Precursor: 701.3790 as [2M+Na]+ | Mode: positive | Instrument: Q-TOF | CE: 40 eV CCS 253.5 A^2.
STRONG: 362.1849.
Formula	C20H25N3O2
